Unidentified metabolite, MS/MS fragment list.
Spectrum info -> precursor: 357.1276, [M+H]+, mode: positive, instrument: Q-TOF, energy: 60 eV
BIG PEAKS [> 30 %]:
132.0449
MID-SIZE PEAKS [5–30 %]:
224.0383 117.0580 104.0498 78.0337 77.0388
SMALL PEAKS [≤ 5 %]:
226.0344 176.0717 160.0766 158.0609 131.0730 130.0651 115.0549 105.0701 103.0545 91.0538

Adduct [M+H]+ -> M = 357.1276 - 1.0073 = 356.1203 Da
formula_candidates=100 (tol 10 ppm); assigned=C19H20N2O3S; error=+2.4 ppm; rdbe=11
Main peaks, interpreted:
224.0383 C10H10NO3S+, loss of C9H11N
132.0449 C8H6NO+, loss of C11H15NO2S
117.0580 C8H7N+, loss of C11H14NO3S
104.0498 C7H6N+, loss of C12H15NO3S
77.0388 C6H5+, loss of C13H16N2O3S; phenyl
Fragmentation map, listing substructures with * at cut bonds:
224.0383 *C(=O)c1ccc(N2CCCS2(=O)=O)cc1
117.0580 *C1Cc2ccccc2N1*
The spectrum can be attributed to 2-[4-(2-methyl-2,3-dihydro-1H-indole-1-carbonyl)phenyl]-1lambda6,2-thiazolidine-1,1-dione, C19H20N2O3S, CC1Cc2ccccc2N1C(=O)c1ccc(N2CCCS2(=O)=O)cc1.
